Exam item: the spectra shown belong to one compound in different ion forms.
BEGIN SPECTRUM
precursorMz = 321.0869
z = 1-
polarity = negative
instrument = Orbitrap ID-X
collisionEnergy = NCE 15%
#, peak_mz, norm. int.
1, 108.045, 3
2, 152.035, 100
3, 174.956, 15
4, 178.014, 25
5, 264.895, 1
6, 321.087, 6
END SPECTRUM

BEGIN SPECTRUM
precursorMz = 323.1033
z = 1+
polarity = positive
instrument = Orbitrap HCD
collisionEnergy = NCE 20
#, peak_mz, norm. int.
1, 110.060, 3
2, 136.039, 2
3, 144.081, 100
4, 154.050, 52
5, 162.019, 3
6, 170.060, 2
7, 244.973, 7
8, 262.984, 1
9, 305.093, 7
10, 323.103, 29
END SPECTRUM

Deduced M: 322.0942 from 321.0869 as [M-H]-, 322.0960 from 323.1033 as [M+H]+.
Question: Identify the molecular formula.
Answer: C18H14N2O4
Question: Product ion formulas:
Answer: from the [M-H]- precursor, 178.014 C8H4NO4-, 152.035 C7H6NO3-
Question: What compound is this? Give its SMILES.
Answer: O=C(Nc1cc(O)cc(C(=O)O)c1)Nc1ccc2ccccc2c1
Question: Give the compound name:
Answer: FzM1.8
